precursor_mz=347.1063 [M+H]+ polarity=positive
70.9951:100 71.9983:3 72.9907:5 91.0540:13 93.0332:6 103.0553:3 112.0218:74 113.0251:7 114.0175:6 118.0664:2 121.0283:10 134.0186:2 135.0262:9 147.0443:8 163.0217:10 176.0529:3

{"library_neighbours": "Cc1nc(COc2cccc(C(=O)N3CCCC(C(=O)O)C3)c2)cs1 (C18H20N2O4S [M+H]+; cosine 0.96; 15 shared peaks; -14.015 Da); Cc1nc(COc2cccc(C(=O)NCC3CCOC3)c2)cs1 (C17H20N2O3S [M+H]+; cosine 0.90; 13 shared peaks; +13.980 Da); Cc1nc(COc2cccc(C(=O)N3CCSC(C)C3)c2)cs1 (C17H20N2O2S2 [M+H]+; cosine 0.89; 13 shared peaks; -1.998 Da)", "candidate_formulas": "C17H18N2O4S (+0.9 ppm), C17H19ClN4S (-8.3 ppm), C14H19ClF4O3 (+9.1 ppm); 93 CHNOPSFCl formulas within 10 ppm", "formula": "C17H18N2O4S", "rdbe": "10", "name": "1-{3-[(2-methyl-1,3-thiazol-4-yl)methoxy]benzoyl}pyrrolidine-3-carboxylic acid", "smiles": "Cc1nc(COc2cccc(C(=O)N3CCC(C(=O)O)C3)c2)cs1", "instrument": "Bruker timsTOF Pro 2", "collision_energy": "60 eV", "ccs": "177.4"}
